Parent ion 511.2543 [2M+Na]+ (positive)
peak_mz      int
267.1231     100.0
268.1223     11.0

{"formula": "C13H16N4O", "smiles": "c1ccc(C(=O)NCCN)cc1-n1ccc(C)n1", "instrument": "Bruker timsTOF Pro 2", "collision_energy": "stepped 20/40/60 eV", "ccs": "206.2"}
